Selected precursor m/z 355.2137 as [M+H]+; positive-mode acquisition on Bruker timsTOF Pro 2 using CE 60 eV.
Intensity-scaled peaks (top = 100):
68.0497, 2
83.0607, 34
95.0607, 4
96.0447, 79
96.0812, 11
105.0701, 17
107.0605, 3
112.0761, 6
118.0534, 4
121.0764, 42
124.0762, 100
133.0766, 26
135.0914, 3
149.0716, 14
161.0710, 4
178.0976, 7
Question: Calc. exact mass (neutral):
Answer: 354.2056
Question: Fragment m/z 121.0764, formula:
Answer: C7H9N2+
Question: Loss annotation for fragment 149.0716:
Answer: C12H18N2O
Question: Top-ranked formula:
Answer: C20H26N4O2
Question: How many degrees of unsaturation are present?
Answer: 10
Question: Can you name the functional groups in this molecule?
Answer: amide, lactam, benzene ring, imidazole
Question: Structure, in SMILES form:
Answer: CCN1C(=O)CC(CNC(=O)Cc2ccc(C)cc2)C1c1nccn1C
